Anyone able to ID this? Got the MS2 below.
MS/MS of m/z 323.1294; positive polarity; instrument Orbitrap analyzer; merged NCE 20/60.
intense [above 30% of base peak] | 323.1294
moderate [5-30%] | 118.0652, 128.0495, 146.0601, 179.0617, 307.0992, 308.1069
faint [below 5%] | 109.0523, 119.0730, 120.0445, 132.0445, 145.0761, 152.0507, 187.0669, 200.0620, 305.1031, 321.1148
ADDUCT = [M+H]+
FORMULA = C18H15FN4O
SMILES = Oc1ccc(Nc2nc(N3CCc4ccccc43)ncc2F)cc1
